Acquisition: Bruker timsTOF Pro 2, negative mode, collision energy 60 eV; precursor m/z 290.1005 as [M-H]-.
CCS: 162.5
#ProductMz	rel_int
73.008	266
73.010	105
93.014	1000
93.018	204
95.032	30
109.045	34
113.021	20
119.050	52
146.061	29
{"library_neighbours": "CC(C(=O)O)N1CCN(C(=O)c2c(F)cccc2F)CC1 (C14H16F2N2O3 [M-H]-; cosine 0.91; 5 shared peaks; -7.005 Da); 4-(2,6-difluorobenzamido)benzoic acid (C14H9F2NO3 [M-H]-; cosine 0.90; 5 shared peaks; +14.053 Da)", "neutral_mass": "291.1071", "formula": "C16H15F2NO2", "smiles": "O=C(NCCCc1ccc(O)cc1)c1ccc(F)cc1F"}
